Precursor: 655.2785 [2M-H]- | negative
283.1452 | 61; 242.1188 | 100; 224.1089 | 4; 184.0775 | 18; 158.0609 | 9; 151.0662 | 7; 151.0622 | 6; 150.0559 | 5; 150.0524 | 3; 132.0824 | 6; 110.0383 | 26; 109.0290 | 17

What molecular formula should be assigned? C18H20N2O4
Any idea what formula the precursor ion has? C36H39N4O8-
Annotated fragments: 283.1452 C17H19N2O2-; 242.1188 C15H16NO2-; 184.0775 C12H10NO-
What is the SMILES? Cc1noc(C)c1C(C)C(=O)N1CCC(C(=O)O)c2ccccc21
Instrument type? Bruker timsTOF Pro 2
Which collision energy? 40 eV
CCS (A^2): 249.8
